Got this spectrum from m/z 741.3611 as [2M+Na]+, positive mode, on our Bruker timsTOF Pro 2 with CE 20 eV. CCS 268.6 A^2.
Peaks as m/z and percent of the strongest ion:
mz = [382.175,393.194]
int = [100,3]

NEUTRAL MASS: 359.1845
FORMULA: C19H25N3O4
PRECURSOR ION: C38H50N6NaO8+
FRAGMENTS: 382.175 C19H25N3NaO4+
